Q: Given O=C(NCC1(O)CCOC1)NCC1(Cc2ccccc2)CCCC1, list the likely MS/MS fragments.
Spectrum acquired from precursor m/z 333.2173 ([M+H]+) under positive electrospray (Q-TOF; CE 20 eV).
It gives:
strong (>30%): 118.0867 333.2178
medium (5-30%): 100.0761 315.2077
weak (<5%): 71.0498 83.0498 190.1596
CCS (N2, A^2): 263.8
